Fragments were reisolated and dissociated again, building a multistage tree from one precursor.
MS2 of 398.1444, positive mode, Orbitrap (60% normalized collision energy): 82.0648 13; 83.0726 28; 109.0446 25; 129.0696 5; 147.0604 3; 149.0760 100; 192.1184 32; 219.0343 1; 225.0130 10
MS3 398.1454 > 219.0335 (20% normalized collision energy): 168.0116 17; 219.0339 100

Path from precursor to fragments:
C20H21FN5OS+ -(C11H14FN)-> C9H7N4OS+
ADDUCT	[M+H]+
FORMULA	C20H20FN5OS
SMILES	Cn1c(=O)c2sccc2n2c(CN3CCC(Cc4ccc(F)cc4)C3)nnc12
